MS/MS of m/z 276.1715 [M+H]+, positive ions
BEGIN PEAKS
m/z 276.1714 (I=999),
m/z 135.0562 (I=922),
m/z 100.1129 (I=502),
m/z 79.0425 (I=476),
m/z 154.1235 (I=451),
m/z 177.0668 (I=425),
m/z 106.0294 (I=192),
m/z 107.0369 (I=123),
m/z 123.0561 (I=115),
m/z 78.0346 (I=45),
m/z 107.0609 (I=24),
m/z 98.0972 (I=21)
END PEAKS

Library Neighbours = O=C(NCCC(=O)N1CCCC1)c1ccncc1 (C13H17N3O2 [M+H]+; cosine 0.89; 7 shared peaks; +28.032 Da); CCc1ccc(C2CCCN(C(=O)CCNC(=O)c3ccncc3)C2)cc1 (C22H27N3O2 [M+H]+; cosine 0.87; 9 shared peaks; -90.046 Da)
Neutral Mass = 275.1634
Candidate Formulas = C12H22FN3O3 (-1.1 ppm), C13H26NO3P (-2.9 ppm), C15H21N3O2 (+3.1 ppm), C10H21F4N3O (+7.8 ppm), C12H25N3O2S (-9.2 ppm); 9 CHNOPSFCl formulas within 10 ppm
Formula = C15H21N3O2
Precursor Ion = C15H22N3O2+
Fragments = 177.0668 C9H9N2O2+; 154.1235 C9H16NO+; 135.0562 C7H7N2O+; 100.1129 C6H14N+; 79.0425 C5H5N+
Name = N-[3-(3,3-dimethylpyrrolidin-1-yl)-3-oxopropyl]pyridine-4-carboxamide
Smiles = c1cnccc1C(=O)NCCC(=O)N1CCC(C)(C)C1
Instrument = Bruker timsTOF Pro 2
Collision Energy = stepped 20/40/60 eV
Ccs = 178.0
